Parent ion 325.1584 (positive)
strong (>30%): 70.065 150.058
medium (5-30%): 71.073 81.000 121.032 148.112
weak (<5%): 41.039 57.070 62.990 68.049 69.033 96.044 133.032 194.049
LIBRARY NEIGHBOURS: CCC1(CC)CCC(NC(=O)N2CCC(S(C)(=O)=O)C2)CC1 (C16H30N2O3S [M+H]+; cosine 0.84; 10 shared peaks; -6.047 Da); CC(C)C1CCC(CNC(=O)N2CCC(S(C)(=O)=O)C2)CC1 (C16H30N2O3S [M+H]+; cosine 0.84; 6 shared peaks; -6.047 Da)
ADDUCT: [M+H]+
NEUTRAL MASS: 324.1508
CANDIDATE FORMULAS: C9H24N8OS2 (-1.0 ppm), C16H24N2O3S (+1.1 ppm), C16H22ClFN4 (-1.8 ppm), C17H17FN6 (+3.9 ppm); 22 CHNOPSFCl formulas within 5 ppm
FORMULA: C16H24N2O3S
PRECURSOR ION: C16H25N2O3S+
FRAGMENTS: 150.058 C5H12NO2S+, 148.112 C10H14N+, 121.032 C4H9O2S+, 71.073 C4H9N+, 70.065 C4H8N+
SMILES: CC(C)(C)c1ccc(NC(=O)N2CCC(S(C)(=O)=O)C2)cc1
INSTRUMENT: Orbitrap ID-X
COLLISION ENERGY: 60% (normalized)
